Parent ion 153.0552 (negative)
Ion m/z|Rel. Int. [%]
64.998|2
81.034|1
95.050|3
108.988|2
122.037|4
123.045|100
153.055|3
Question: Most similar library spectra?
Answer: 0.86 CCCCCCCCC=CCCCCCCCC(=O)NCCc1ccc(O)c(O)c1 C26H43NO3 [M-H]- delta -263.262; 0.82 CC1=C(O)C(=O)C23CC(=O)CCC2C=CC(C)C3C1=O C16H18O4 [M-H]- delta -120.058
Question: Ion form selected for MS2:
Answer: [M-H]-
Question: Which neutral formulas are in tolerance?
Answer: C6H12F2S (-2.0 ppm), C3H11ClN4O (+2.2 ppm), C8H10O3 (-3.4 ppm)
Question: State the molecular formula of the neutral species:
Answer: C8H10O3
Question: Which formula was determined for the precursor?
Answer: C8H9O3-
Question: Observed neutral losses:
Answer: CH2O (formaldehyde) to 123.045
Question: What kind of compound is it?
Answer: Tyrosols and derivatives
Question: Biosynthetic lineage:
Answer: Shikimates and Phenylpropanoids; Phenylethanoids (C6-C2)
Question: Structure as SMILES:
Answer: Oc1cc(CCO)ccc1O
Question: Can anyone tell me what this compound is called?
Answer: Hydroxytyrosol
Question: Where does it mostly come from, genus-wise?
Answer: Olea
Question: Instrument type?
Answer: Orbitrap ID-X
Question: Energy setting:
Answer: 30% (normalized)
